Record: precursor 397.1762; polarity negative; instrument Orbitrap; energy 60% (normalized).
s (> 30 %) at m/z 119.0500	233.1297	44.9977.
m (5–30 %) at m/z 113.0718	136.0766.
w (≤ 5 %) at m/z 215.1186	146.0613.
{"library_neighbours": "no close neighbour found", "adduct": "[M+HCOO]-", "formula": "C21H24N2O3", "fragments": "233.1297 C13H17N2O2-; 136.0766 C8H10NO-; 119.0500 C8H7O-; 113.0718 C5H9N2O-", "smiles": "C1CCC(C(=O)NC(C)c2cccc(O)c2)N1C(=O)Cc1ccccc1"}
